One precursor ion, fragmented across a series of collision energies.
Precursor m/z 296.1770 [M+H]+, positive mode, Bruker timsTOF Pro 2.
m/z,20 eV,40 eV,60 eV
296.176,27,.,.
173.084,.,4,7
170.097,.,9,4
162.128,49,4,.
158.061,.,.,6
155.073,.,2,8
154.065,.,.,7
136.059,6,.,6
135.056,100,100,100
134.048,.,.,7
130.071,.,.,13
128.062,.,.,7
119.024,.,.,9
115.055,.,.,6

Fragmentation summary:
162.128 C11H16N+; 135.056 C7H7N2O+
Which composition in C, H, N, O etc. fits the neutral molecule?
C18H21N3O
Top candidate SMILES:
Cc1cc(C)c2c(c1)CCN(C(=O)Nc1ccnc(C)c1)C2
